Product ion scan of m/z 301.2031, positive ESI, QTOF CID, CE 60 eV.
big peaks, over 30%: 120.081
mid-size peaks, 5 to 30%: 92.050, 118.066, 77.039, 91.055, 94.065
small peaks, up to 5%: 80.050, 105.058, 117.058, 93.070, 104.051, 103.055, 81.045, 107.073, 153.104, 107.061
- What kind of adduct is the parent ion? [M+H]+
- Predicted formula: C17H24N4O
- Name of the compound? [1-(4-methylpyridin-3-yl)ethyl]({[(2R,3S)-2-(1H-pyrazol-4-yl)oxan-3-yl]methyl})amine
- Resolved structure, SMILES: Cc1ccncc1C(C)NCC1CCCOC1c1cn[nH]c1
